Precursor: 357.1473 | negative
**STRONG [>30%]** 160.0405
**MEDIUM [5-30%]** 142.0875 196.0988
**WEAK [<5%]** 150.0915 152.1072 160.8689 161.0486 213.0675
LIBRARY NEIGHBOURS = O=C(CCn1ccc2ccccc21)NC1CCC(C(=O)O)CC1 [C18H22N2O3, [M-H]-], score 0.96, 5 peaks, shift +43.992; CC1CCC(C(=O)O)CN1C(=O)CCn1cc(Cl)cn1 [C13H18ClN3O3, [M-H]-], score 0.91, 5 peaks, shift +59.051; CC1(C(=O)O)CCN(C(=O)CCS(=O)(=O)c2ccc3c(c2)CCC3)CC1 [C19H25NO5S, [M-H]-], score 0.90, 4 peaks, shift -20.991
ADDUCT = [M-H]-
NEUTRAL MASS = 358.1529
FORMULA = C19H22N2O5
SMILES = O=C(CCN1C(=O)c2ccc(C)cc2C1=O)NC1(C(=O)O)CCCCC1
INSTRUMENT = Bruker timsTOF Pro 2
COLLISION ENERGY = 40 eV
CCS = 188.1
